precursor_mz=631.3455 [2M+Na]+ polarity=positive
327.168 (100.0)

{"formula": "C17H24N2O3", "fragments": "327.168 C17H24N2NaO3+", "instrument": "Bruker timsTOF Pro 2", "collision_energy": "40 eV", "ccs": "255.0"}
